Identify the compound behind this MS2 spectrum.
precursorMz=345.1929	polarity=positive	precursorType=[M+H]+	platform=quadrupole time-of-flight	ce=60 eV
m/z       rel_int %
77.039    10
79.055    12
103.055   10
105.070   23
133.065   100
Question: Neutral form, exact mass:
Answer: 344.1848
Question: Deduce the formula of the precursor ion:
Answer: C18H25N4O3+
Question: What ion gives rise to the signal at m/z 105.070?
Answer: C8H9+
Question: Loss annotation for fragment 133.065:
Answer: C9H16N4O2
Question: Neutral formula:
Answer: C18H24N4O3
Question: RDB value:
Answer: 9
Question: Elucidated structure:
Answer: CCn1c(C2CC(OC)CN2Cc2ccc3c(c2)CCO3)n[nH]c1=O
